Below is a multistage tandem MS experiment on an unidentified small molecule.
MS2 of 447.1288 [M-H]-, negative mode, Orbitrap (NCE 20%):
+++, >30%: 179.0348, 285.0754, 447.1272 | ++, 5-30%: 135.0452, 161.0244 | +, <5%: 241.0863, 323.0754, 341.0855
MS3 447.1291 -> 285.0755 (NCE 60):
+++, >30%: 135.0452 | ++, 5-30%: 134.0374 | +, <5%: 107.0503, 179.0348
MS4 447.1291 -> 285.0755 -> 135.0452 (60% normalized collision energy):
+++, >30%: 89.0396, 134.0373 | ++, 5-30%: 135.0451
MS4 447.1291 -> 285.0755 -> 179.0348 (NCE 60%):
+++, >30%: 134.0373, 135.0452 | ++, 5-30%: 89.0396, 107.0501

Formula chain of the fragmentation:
C22H23O10- -(C6H10O5)-> C16H13O5- -(C8H6O3)-> C8H7O2-
C22H23O10- -(C6H10O5)-> C16H13O5- -(C7H6O)-> C9H7O4-
- Composition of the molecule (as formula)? C22H24O10
- Compound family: Organooxygen compounds / Carbohydrates and carbohydrate conjugates
- Assigned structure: OCC1OC(Oc2ccccc2COC(=O)C=Cc2ccc(O)c(O)c2)C(O)C(O)C1O
- Compound: populoside
